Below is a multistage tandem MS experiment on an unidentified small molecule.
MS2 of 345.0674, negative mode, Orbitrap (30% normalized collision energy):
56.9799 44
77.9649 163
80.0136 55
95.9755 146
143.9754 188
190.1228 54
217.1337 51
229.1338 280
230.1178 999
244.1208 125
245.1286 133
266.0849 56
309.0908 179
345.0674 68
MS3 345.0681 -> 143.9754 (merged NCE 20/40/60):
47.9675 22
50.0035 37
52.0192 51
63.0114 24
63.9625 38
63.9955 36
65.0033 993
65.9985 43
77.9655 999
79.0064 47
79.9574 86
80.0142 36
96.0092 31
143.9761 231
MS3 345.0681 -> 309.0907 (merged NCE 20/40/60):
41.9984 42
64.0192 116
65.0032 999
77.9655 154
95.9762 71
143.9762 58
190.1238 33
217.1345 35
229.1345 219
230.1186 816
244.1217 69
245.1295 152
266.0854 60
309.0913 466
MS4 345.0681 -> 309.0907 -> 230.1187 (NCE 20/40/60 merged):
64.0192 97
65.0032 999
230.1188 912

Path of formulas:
C14H18ClN2O4S- -(C10H16ClNO)-> C4H2NO3S-
C14H18ClN2O4S- -(ClH)-> C14H17N2O4S- -(HNO2S)-> C14H16NO2-
- How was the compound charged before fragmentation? [M-H]-
- Proposed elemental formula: C14H19ClN2O4S
- In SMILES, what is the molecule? NS(=O)(=O)c1cc(C(=O)NC(C)C2CC3CCC2C3)oc1Cl
